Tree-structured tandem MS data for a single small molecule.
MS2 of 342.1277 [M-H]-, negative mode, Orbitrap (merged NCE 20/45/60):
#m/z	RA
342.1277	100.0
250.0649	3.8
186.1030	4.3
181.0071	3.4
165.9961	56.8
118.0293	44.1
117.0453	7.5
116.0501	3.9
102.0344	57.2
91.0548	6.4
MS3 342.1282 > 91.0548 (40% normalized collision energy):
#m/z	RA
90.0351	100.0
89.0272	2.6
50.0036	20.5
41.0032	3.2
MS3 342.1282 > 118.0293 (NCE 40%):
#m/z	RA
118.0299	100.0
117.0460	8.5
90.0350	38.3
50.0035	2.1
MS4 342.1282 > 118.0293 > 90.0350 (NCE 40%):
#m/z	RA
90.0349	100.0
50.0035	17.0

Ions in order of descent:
C18H20N3O2S- -(C11H13N3O2S)-> C7H7-
Formula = C18H21N3O2S
Smiles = CN(C)CC(Cc1ccccc1)NS(=O)(=O)c1ccc(C#N)cc1
